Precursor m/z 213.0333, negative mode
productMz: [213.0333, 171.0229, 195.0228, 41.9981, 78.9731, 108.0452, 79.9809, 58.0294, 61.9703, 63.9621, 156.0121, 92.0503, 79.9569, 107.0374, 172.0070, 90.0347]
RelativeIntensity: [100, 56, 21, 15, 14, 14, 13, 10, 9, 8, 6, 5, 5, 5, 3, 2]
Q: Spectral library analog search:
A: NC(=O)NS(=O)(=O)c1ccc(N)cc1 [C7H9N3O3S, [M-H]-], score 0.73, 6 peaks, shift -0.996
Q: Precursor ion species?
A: [M-H]-
Q: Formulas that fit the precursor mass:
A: C11H6F4 (+0.1 ppm), C9H3FN6 (+1.2 ppm), C6H12F2N2S2 (-2.0 ppm), C8H10N2O3S (-3.0 ppm), C10H11ClO3 (+4.2 ppm); 9 CHNOPSFCl formulas within 5 ppm
Q: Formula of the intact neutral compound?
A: C8H10N2O3S
Q: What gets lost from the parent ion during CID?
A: H2O (water) to 195.0228; C2H2O (ketene) to 171.0229
Q: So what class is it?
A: Benzenoids > Benzene and substituted derivatives > Benzenesulfonamides
Q: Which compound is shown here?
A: sulfacetamide
Q: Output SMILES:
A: c1cc(S(=O)(=O)NC(C)=O)ccc1N
Q: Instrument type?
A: Orbitrap ID-X, MSn scans merged into one pseudo-MS2
Q: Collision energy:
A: stepped or merged NCE 20/40/45/60
